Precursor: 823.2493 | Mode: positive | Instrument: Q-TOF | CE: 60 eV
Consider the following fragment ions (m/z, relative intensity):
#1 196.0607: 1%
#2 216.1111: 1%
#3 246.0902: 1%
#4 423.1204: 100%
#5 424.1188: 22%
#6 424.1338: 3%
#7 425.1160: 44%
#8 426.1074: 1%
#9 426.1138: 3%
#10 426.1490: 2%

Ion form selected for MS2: [2M+Na]+. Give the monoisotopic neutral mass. 400.1302. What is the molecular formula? C20H21ClN4O3. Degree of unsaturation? 12. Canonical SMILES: COc1ccc(Cl)cc1NC(=O)CN(C)Cc1cc(=O)n2cccc(C)c2n1.
